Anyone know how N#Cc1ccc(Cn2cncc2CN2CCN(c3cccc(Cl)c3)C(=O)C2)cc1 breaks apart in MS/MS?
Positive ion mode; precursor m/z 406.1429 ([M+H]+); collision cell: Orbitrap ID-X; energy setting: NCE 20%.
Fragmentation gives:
[
81.0445: 38
82.0524: 7
116.0495: 3
122.0711: 2
184.0869: 3
195.0683: 8
196.0869: 13
209.0477: 8
223.0633: 7
289.0851: 7
290.0931: 6
298.1107: 8
326.1052: 20
406.1426: 100
]
